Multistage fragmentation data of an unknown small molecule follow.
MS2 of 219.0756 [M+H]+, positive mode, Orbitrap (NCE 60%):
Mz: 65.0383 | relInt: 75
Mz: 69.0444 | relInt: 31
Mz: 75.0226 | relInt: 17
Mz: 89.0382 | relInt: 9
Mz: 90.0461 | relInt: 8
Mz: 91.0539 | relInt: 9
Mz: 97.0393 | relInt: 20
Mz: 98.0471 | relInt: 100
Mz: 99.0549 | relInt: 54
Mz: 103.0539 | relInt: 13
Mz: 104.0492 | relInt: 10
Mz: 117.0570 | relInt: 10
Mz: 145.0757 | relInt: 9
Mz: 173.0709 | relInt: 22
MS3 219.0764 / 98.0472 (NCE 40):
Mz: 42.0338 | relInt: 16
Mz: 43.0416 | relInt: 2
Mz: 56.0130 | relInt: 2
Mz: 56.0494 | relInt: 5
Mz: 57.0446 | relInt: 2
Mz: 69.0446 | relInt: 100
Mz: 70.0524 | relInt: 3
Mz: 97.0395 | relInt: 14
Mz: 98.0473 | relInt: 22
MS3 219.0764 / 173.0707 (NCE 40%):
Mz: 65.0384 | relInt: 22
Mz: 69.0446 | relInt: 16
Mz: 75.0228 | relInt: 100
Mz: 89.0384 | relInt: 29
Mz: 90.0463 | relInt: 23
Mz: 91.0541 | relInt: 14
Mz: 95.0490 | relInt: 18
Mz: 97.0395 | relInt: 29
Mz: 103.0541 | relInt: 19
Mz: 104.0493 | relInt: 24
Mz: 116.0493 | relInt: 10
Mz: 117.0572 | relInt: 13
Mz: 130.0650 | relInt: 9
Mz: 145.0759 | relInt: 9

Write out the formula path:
C11H11N2O3+, minus C7H5O2 gives C4H6N2O+
C11H11N2O3+, minus CH2O2 gives C10H9N2O+
- Molecular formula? C11H10N2O3
- Candidate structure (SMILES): Cn1ccnc1Oc1cccc(C(=O)O)c1
